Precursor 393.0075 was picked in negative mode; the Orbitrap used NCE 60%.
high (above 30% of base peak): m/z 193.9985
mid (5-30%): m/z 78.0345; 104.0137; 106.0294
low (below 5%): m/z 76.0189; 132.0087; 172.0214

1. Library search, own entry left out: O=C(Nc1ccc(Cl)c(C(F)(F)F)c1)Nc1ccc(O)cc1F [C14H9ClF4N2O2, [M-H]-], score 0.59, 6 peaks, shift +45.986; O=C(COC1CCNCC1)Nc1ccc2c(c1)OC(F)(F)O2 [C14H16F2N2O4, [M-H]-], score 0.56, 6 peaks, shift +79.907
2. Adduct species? [M-H]-
3. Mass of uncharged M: 394.0144
4. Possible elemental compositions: C9H14F3N4O4PS2 (+0.4 ppm), C15H8ClF5N2O3 (+1.1 ppm), C20H11Cl2F3O (+2.2 ppm), C19H8F2N4S2 (-2.7 ppm), C10H17ClFN2O7PS (-4.8 ppm); 116 CHNOPSFCl formulas within 5 ppm
5. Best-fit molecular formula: C15H8ClF5N2O3
6. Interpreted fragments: 193.9985 C7H4ClF3N-; 172.0214 C7H4F2NO2-; 106.0294 C6H4NO-; 104.0137 C6H2NO-; 78.0345 C5H4N-
7. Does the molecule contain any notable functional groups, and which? urea, benzene ring, trifluoromethyl, aryl chloride
8. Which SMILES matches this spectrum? c1c(NC(=O)Nc2ccc3c(c2)OC(F)(F)O3)ccc(Cl)c1C(F)(F)F
